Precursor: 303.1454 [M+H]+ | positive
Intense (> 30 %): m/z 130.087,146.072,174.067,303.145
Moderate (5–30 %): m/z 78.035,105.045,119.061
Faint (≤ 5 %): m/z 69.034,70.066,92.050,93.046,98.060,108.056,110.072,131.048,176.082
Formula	C15H18N4O3
Fragments	174.067 C9H8N3O+; 146.072 C8H8N3+; 130.087 C6H12NO2+; 78.035 C5H4N+; 69.034 C4H5O+
Rdbe	9
Smiles	COC(=O)C1(C)CN(C(=O)c2cnc3cc(C)nn3c2C)C1
Instrument	Bruker timsTOF Pro 2
Collision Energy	20/40/60 eV combined
Ccs	175.2
